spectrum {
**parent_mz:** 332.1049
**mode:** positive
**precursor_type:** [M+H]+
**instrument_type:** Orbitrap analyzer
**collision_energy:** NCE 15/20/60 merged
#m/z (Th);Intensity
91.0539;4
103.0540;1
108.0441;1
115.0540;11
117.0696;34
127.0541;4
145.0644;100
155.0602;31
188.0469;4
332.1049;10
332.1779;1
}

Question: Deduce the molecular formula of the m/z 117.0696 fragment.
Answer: C9H9+
Question: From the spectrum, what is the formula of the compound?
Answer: C18H18ClNO3
Question: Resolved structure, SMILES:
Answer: C1(C(=O)Nc2cc(OC)c(Cl)cc2OC)CC1c1ccccc1
Question: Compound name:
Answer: N-(4-chloro-2,5-dimethoxyphenyl)-2-phenylcyclopropanecarboxamide
